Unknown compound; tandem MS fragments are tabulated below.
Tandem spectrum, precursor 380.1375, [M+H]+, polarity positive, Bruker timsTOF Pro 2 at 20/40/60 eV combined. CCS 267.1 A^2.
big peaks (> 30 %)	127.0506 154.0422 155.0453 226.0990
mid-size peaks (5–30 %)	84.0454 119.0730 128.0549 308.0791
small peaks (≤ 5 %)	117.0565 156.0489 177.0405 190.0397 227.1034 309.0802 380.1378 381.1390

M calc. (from [M+H]+): 380.1375 - 1.0073 = 379.1302 Da
116 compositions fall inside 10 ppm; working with C18H22ClN3O4 (+0.9 ppm; RDBE 9).
MS2 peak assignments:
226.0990 C12H17ClNO+, loss of C6H6N2O3
155.0453 C6H7N2O3+, loss of C12H16ClNO
154.0422 C8H9ClN+, loss of C10H14N2O4
127.0506 C5H7N2O2+, loss of C13H16ClNO2
84.0454 C4H6NO+, loss of C14H17ClN2O3
Structural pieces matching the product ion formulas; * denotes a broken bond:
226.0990 *N1CC(c2cccc(Cl)c2)OCC1(C)C
155.0453 *C(=O)CN1CCC(=O)NC1=O
127.0506 *CN1CCC(=O)NC1=O
All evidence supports C18H22ClN3O4 with the connectivity CC1(C)COC(c2cccc(Cl)c2)CN1C(=O)CN1CCC(=O)NC1=O.
